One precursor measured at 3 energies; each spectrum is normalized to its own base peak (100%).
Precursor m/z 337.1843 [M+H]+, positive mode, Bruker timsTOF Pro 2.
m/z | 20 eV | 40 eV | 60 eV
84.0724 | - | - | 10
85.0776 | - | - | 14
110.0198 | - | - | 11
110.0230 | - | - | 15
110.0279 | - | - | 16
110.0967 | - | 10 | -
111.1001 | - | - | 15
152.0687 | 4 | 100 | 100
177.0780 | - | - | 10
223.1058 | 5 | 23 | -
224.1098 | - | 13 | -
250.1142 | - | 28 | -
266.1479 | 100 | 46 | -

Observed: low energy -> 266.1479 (C11H19F3N3O+) base peak; high energy -> 152.0687 (C6H9F3N+) base peak.
FRAGMENTS	266.1479 C11H19F3N3O+; 223.1058 C9H14F3N2O+; 152.0687 C6H9F3N+; 110.0198 C3H3F3N+; 85.0776 C4H9N2+
FORMULA	C14H23F3N4O2
SMILES	CCNC(=O)N1CCN(C2CCCN(CC(F)(F)F)C2=O)CC1
